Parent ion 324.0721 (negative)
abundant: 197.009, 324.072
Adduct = [M-H]-
Neutral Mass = 325.0805
Formula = C12H15ClF3N3O2
Groups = amide, pyrazole, trifluoromethyl, aryl chloride
Smiles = Cc1c(Cl)c(C(F)(F)F)nn1CC(=O)NCC1CCCO1
Instrument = Orbitrap ID-X
Collision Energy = 20% (normalized)
